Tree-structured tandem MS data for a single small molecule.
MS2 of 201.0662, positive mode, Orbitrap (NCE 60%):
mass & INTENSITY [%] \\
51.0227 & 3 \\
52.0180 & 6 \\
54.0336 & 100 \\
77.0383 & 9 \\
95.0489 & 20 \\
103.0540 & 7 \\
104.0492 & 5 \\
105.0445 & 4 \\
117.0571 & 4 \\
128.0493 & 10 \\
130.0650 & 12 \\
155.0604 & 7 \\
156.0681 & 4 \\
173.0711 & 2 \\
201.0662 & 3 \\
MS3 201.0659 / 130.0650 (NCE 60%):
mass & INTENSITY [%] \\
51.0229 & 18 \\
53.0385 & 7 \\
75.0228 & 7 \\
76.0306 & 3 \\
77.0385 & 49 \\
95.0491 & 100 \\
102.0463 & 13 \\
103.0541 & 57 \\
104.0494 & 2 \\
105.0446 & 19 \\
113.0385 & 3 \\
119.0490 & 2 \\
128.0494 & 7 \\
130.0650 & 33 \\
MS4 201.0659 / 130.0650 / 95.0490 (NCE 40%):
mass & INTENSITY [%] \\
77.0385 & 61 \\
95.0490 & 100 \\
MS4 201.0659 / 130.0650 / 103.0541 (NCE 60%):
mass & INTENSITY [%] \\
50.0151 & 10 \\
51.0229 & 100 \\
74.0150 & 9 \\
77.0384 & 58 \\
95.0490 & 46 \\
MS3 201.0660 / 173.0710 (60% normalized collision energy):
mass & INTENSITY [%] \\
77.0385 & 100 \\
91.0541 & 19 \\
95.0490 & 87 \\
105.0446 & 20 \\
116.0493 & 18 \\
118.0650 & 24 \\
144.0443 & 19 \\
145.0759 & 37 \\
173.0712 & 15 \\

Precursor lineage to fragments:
C11H9N2O2+, minus CO gives C10H9N2O+
Question: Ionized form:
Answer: [M+H]+
Question: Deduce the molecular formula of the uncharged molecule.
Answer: C11H8N2O2
Question: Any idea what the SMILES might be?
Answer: O=C(O)c1cnnc(-c2ccccc2)c1
